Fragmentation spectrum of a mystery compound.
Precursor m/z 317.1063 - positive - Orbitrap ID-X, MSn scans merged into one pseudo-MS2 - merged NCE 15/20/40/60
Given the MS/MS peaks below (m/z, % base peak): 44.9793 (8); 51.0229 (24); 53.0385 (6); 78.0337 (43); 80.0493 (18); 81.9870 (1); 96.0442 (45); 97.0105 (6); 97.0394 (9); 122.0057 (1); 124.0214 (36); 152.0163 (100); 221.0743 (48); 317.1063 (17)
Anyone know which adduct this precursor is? [M+H]+. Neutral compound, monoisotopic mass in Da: 316.0994. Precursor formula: C15H17N4O2S+. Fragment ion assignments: 221.0743 C11H13N2OS+, 152.0163 C7H6NOS+, 124.0214 C6H6NS+, 97.0394 C4H5N2O+, 96.0442 C5H6NO+, 80.0493 C5H6N+, 78.0337 C5H4N+, 51.0229 C4H3+. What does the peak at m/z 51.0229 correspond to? C4H3+. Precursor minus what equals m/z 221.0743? C4H4N2O. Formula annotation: C15H16N4O2S. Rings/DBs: 10. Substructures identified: amide, thioether, pyridine, pyrrolidine, pyrimidine. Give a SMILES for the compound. CSc1ncccc1C(=O)N1CCC(Oc2ncccn2)C1.
